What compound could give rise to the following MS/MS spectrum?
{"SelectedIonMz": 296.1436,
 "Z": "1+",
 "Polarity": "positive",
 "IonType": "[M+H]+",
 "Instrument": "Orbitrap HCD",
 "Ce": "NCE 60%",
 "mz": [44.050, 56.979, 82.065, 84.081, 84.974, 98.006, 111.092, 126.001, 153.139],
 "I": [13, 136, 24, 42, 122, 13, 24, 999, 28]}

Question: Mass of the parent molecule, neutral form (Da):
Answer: 295.1354
Question: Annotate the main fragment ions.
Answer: 126.001 C5H4NOS+; 84.081 C5H10N+
Question: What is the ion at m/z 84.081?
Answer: C5H10N+
Question: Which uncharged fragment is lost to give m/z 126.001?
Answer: C9H18N2O
Question: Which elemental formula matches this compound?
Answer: C14H21N3O2S
Question: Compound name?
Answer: 1-(3-methyl-1,2-thiazole-4-carbonyl)-N-propylpiperidine-3-carboxamide
Question: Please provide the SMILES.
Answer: CCCNC(=O)C1CCCN(C(=O)c2csnc2C)C1
